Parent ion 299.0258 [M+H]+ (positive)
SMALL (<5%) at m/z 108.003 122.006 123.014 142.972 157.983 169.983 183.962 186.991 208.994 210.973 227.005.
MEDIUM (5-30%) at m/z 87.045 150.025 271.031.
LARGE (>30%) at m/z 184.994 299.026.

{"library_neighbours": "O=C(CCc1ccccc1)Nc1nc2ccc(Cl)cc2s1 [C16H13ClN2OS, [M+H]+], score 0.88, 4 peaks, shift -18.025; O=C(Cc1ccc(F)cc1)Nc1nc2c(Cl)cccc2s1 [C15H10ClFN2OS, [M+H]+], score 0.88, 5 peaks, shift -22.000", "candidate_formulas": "C15H4F2N2O3 (-1.6 ppm), C12H11ClN2O3S (+2.1 ppm), C10H4F6N2O2 (+2.8 ppm); 75 CHNOPSFCl formulas within 10 ppm", "formula": "C12H11ClN2O3S", "rdbe": "8", "smiles": "c1(NC(=O)C2COCCO2)nc2cc(Cl)ccc2s1", "instrument": "Bruker timsTOF Pro 2", "collision_energy": "stepped 20/40/60 eV", "ccs": "166.5"}
